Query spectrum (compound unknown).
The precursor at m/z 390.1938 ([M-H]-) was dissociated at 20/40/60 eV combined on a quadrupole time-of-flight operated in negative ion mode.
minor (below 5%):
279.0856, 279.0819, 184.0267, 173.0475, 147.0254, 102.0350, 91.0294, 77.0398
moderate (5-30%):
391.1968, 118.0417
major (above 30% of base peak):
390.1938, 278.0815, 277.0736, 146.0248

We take [M-H]-, so the intact neutral weighs 390.1938 + 1.0073 = 391.2011 Da.
Of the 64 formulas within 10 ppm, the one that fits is C22H25N5O2 (+0.6 ppm, RDBE 13).
MS2 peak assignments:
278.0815 C15H10N4O2-, loss of C7H14N
277.0736 C15H9N4O2-, loss of C7H15N
146.0248 C8H4NO2-, loss of C14H20N4
118.0417 C6H4N3-, loss of C16H20N2O2
Product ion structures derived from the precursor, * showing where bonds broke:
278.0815 *C(=O)c1ccccc1C(=O)NCc1nnc2ccccn12
277.0736 *C(=O)c1ccccc1C(=O)NCc1nnc2ccccn12
146.0248 *NC(=O)c1ccccc1C(*)=O
118.0417 *c1nnc2ccccn12
Confirmed: CN(C(=O)c1ccccc1C(=O)NCc1nnc2ccccn12)C1CCCCC1 (C22H25N5O2).
